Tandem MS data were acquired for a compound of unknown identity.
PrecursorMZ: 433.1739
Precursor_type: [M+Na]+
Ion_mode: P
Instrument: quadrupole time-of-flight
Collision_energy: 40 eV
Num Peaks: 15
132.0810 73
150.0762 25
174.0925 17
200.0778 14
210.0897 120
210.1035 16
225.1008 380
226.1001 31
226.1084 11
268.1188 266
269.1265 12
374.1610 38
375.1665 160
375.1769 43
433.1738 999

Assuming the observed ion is [M+Na]+, M is 433.1739 - 22.9892 = 410.1847 Da.
Formula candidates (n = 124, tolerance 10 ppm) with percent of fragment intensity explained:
C16H26N8O3S -0.4 ppm, 100%
C14H28FN6O5P +1.0 ppm, 97%
C23H26N2O5 +1.2 ppm, 100%
C21H28F2N2O2S +1.8 ppm, 100%
Parsimony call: C23H26N2O5 (+1.2 ppm, RDBE 12) beats C16H26N8O3S, which covers the fragments equally but needs more heteroatom kinds.
Fragment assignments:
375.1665 C21H24N2NaO3+, loss of C2H2O2
374.1610 C21H23N2NaO3+, loss of C2H3O2
225.1008 C12H14N2NaO+, loss of C11H12O4
210.0897 C12H13NNaO+, loss of C11H13NO4
132.0810 C9H10N+, loss of C14H16NNaO5
Spectrum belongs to 2-(4-{2-[2-(2-acetyl-1,2,3,4-tetrahydroisoquinolin-1-yl)acetamido]ethyl}phenoxy)acetic acid (C23H26N2O5); structure given as CC(=O)N1CCc2ccccc2C1CC(=O)NCCc1ccc(OCC(=O)O)cc1.
